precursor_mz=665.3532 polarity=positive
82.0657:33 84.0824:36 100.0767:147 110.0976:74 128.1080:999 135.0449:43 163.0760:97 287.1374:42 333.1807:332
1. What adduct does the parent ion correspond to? [2M+H]+
2. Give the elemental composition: C18H24N2O4
3. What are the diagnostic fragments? 100.0767 = methylene-morpholinium
4. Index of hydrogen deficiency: 8
5. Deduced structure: CCOC(=O)c1ccc(CNC(=O)N2CCOC3(CCC3)C2)cc1
6. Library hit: ethyl 4-[({5-oxa-8-azaspiro[3.5]nonane-8-carbonyl}amino)methyl]benzoate
7. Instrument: Bruker timsTOF Pro 2
8. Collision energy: 60 eV
9. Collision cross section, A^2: 259.2
